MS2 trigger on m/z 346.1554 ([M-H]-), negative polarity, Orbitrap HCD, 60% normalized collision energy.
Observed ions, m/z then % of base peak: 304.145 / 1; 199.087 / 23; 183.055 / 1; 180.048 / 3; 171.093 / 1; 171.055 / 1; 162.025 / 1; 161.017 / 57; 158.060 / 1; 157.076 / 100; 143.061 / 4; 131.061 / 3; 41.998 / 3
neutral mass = 347.1634
precursor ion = C21H20N3O2-
fragments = 199.087 C12H11N2O-, 157.076 C10H9N2-, 41.998 CNO-
diagnostic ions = 41.998 = cyanate
formula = C21H21N3O2
rdbe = 13
groups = amide, benzene ring, pyridine
smiles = CC(=O)Nc1cc(C(=O)NC(C)c2ccccc2)c2ccc(C)nc2c1
name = 7-ACETAMIDO-2-METHYL-N-(1-PHENYLETHYL)QUINOLINE-5-CARBOXAMIDE
